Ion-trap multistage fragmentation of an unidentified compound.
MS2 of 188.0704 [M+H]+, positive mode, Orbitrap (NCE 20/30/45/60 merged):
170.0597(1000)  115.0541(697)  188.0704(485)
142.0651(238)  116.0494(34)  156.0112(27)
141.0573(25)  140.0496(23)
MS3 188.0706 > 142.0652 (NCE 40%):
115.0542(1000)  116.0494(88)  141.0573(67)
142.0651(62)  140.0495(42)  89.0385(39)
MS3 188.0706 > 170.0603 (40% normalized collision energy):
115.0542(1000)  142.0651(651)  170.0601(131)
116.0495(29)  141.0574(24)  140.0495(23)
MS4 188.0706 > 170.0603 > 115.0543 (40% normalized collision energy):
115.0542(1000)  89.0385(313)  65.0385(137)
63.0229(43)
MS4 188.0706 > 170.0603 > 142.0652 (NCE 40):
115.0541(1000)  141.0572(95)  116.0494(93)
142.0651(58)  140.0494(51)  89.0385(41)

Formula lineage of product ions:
C11H10NO2+ -(CH2O2)-> C10H8N+
C11H10NO2+ -(H2O)-> C11H8NO+ -(C2HNO)-> C9H7+
C11H10NO2+ -(H2O)-> C11H8NO+ -(CO)-> C10H8N+
Q: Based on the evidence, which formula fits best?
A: C11H9NO2
Q: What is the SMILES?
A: Cc1ccc2cccc(C(=O)O)c2n1
